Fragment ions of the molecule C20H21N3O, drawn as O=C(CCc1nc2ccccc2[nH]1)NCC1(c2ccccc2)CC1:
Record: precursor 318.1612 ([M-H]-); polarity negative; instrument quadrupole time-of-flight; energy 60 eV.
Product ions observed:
BIG PEAKS | 143.0614 [C9H7N2-] / 130.0536 [C8H6N2-]
MID-SIZE PEAKS | 117.0460 [C7H5N2-] / 141.0457
SMALL PEAKS | 171.0546 [C10H7N2O-] / 115.0560 [C9H7-]
